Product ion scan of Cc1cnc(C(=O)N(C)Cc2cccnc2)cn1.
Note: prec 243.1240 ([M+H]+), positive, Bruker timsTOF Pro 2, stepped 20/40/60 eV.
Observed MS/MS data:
80.050 , 56 (C5H6N+); 92.050 , 1000 (C6H6N+); 94.065 , 71 (C6H8N+); 107.060 , 54 (C6H7N2+); 121.040 , 22 (C6H5N2O+); 134.072 , 64 (C7H8N3+); 225.114 , 27 (C13H13N4+); 243.125 , 375 (C13H15N4O+)
